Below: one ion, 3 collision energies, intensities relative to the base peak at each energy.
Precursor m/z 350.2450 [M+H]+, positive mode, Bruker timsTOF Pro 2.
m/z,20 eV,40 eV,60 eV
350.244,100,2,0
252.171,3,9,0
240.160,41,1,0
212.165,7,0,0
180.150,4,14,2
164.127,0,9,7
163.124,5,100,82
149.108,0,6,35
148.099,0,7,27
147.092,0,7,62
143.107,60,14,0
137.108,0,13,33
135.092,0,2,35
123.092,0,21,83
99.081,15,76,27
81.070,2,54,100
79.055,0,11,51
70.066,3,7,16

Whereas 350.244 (C19H32N3O3+) is the most intense fragment under gentle conditions, 81.070 (C6H9+) prevails under harsh ones.
- Peak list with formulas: 240.160 C13H22NO3+; 180.150 C10H18N3+; 163.124 C10H15N2+; 149.108 C9H13N2+; 147.092 C9H11N2+; 143.107 C8H15O2+; 137.108 C8H13N2+; 135.092 C8H11N2+
- Neutral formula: C19H31N3O3
- 2D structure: Cc1nn(C)c(C)c1C1CCCN1C(=O)C(C)OCC1CCCCO1
